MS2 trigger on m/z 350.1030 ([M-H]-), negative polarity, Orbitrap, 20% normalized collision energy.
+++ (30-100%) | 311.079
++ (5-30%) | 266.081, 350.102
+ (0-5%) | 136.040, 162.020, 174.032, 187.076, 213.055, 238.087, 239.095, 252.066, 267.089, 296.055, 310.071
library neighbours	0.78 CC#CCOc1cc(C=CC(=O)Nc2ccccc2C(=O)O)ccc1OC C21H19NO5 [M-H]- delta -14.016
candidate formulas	C8H17F4N7O2S (+0.6 ppm), C20H17NO5 (-1.1 ppm), C12H25Cl2F2N3S (-3.3 ppm), C17H18FNO6 (-4.4 ppm); 43 CHNOPSFCl formulas within 5 ppm
formula	C20H17NO5
rdbe	13
smiles	C#CCOc1ccc(C=CC(=O)Nc2ccccc2C(=O)O)cc1OC
